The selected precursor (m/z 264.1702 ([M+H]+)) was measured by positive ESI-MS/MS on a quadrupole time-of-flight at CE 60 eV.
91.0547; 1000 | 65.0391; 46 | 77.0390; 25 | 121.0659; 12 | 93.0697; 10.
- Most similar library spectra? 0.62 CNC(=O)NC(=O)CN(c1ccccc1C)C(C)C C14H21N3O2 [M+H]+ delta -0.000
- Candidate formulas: C9H22ClN7 (+1.5 ppm), C14H21N3O2 (-1.7 ppm), C7H18FN9O (+4.1 ppm), C7H21N9S (-4.3 ppm), C12H20F3N3 (+7.6 ppm); 9 CHNOPSFCl formulas within 10 ppm
- State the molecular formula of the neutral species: C14H21N3O2
- Looking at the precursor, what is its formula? C14H22N3O2+
- Key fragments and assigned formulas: 91.0547 C7H7+; 65.0391 C5H5+
- Structure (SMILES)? N(C)C(=O)N1CCN(Cc2ccccc2OC)CC1
- Compound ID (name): 4-[(2-methoxyphenyl)methyl]-N-methylpiperazine-1-carboxamide
